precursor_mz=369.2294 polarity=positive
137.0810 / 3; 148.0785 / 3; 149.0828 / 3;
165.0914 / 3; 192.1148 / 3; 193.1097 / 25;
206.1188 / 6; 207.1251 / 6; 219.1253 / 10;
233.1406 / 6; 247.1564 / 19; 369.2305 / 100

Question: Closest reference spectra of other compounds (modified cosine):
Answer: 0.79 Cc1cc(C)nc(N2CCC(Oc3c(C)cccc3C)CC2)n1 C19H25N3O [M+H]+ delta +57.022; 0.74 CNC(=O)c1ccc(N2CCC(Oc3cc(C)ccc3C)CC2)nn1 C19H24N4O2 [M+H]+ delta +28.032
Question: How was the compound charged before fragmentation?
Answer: [M+H]+
Question: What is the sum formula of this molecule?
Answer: C21H28N4O2
Question: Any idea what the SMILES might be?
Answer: O(c1ccc(C)c(C)c1)C1CCN(c2cc(N3CCOCC3)ncn2)CC1
Question: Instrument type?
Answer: Bruker timsTOF Pro 2
Question: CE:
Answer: stepped 20/40/60 eV
Question: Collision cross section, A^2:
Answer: 202.6
